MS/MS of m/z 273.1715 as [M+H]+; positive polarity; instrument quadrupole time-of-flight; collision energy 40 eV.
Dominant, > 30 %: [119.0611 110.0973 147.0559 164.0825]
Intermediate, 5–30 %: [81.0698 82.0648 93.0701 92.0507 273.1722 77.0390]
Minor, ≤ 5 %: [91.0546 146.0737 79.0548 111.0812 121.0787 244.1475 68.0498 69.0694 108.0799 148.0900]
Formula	C15H20N4O
Fragments	147.0559 C8H7N2O+, 119.0611 C7H7N2+, 110.0973 C7H12N+
Smiles	C1CNc2nccc(C(=O)NC34CCCC3NCC4)c21
